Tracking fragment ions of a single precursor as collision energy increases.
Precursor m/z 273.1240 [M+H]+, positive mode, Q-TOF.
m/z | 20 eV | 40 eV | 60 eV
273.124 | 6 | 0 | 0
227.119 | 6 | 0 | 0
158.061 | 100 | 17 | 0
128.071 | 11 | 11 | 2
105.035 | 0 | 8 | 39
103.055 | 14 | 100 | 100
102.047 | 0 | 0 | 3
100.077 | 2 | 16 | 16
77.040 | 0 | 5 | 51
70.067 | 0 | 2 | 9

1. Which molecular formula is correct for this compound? C15H16N2O3
2. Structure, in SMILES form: O=C(O)C1CCCN1Cc1ncc(-c2ccccc2)o1
